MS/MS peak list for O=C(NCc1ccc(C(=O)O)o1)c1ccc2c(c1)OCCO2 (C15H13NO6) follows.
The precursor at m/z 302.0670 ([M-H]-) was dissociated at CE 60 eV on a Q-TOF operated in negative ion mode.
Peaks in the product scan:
92.9975 ... 21 | 108.0219 ... 24 | 109.0272 ... 26 | 116.0501 ... 48 | 131.0350 ... 54 | 132.0439 ... 92 | 144.0435 ... 20 | 158.0578 ... 7 | 160.0390 ... 29 | 173.0474 ... 19 | 174.0549 ... 27 | 183.0359 ... 16 | 184.0317 ... 38 | 184.0529 ... 7 | 186.0189 ... 56 | 187.0287 ... 100.
Collision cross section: 194.7
